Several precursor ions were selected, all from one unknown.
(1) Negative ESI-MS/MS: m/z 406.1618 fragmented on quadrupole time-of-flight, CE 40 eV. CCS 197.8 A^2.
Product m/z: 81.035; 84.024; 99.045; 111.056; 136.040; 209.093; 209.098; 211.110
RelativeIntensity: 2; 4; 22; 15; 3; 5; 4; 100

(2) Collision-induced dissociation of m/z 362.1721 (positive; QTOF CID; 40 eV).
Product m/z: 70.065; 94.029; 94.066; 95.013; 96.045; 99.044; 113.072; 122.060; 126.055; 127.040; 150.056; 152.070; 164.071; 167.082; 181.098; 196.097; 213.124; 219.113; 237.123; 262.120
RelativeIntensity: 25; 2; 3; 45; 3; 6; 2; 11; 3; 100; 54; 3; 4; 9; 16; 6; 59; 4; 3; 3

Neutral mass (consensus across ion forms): 361.1636 from 406.1618 as [M+HCOO]-; 361.1648 from 362.1721 as [M+H]+
Q: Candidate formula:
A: C18H23N3O5
Q: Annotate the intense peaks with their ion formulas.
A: from the [M+H]+ precursor, 213.124 C10H17N2O3+, 150.056 C8H8NO2+, 127.040 C6H7O3+, 95.013 C5H3O2+, 70.065 C4H8N+
Q: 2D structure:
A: N1(C(=O)c2conc2C2CCC2)CCC(NC(=O)C2(C(=O)OC)CC2)C1
